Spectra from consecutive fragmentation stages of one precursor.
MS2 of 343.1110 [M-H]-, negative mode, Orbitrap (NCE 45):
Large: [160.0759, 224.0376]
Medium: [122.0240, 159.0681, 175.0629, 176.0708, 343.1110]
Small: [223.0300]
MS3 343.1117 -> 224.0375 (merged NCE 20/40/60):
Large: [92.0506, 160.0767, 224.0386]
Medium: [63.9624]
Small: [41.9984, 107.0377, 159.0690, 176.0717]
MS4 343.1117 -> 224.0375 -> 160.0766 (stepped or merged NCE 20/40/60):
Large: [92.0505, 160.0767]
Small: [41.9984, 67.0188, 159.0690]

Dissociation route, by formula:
C18H19N2O3S- -(C8H9N)-> C10H10NO3S- -(O2S)-> C10H10NO-
- Molecular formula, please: C18H20N2O3S
- Assigned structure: Cc1cccc(C)c1NS(=O)(=O)c1ccc(NC(=O)C2CC2)cc1
